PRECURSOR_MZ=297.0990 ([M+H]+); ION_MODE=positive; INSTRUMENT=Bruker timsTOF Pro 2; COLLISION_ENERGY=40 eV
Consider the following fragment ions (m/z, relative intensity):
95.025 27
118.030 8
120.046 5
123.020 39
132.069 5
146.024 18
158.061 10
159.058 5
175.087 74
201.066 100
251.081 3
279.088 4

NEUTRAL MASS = 296.0909
PRECURSOR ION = C15H13N4O3+
FRAGMENTS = 201.066 C11H9N2O2+; 175.087 C10H11N2O+; 158.061 C10H8NO+; 123.020 C5H3N2O2+; 95.025 C4H3N2O+
FORMULA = C15H12N4O3
RDBE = 12
GROUPS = amide, benzene ring
SMILES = Cc1cnc(-c2cccc(NC(=O)c3ccc(=O)[nH]n3)c2)o1
